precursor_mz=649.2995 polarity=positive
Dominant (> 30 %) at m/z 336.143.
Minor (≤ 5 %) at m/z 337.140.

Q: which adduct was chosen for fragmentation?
[2M+Na]+
Assigned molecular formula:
C16H19N5O2
Fragmentation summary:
336.143 C16H19N5NaO2+
Which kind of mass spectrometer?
Bruker timsTOF Pro 2
CE:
20 eV
Collision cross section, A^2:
273.2
